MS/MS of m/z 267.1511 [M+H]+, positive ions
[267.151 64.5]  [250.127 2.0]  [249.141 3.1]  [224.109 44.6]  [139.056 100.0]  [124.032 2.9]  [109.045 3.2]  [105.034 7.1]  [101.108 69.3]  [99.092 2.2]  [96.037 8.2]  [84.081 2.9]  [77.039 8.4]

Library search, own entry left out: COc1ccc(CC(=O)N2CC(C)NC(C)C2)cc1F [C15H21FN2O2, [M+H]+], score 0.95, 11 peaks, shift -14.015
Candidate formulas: C7H19FN8S (+0.3 ppm), C14H19FN2O2 (+2.9 ppm), C13H24ClFO2 (-4.0 ppm), C9H22N4O3S (+9.6 ppm); 13 CHNOPSFCl formulas within 10 ppm
Write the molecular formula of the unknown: C14H19FN2O2
Marker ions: 109.045 = fluorobenzyl; 77.039 = phenyl
Elucidated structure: c1cc(OC)c(F)cc1CC(=O)N1CCCNCC1
Compound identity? 1-(1,4-diazepan-1-yl)-2-(3-fluoro-4-methoxyphenyl)ethan-1-one
Which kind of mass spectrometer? Bruker timsTOF Pro 2
CE: stepped 20/40/60 eV
CCS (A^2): 160.1
